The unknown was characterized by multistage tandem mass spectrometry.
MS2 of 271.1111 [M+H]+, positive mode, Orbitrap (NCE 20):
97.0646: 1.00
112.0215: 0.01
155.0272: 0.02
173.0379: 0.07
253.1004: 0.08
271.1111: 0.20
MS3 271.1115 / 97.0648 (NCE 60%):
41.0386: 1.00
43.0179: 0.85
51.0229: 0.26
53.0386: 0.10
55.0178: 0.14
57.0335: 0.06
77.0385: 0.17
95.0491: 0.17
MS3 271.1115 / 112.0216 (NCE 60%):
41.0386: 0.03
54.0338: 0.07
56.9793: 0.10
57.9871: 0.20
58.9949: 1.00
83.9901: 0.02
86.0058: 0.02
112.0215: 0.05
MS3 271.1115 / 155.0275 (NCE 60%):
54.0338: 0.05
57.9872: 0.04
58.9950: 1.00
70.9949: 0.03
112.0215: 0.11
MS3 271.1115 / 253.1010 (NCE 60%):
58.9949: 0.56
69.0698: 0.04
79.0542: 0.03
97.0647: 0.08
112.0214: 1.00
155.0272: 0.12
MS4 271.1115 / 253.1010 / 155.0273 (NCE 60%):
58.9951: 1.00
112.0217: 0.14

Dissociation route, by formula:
C12H19N2O3S+, minus C6H10N2O2S gives C6H9O+
C12H19N2O3S+, minus C7H13NO3 gives C5H6NS+
C12H19N2O3S+, minus C6H12O2 gives C6H7N2OS+
C12H19N2O3S+, minus H2O gives C12H17N2O2S+, minus C6H10O gives C6H7N2OS+
{"formula": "C12H18N2O3S", "smiles": "N(C(=O)c1cnc(C(C)O)s1)C1(C)CCOCC1"}
